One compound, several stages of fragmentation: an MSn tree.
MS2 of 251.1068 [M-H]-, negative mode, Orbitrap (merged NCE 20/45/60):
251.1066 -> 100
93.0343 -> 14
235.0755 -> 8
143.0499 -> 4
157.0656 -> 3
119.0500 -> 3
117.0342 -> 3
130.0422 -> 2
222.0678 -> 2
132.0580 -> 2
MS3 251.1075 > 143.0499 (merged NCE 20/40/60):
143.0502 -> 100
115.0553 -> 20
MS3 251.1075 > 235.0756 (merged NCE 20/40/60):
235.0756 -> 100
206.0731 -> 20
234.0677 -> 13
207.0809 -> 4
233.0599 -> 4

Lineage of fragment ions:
C17H15O2- -(CH4)-> C16H11O2-
Formula: C17H16O2
Class: Lignans, neolignans and related compounds
Name: (-)-nyasol
Smiles: C=CC(C=Cc1ccc(O)cc1)c1ccc(O)cc1
Reported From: Anemarrhena asphodeloides, Hypoxis angustifolia, Drimiopsis burkei and 5 more
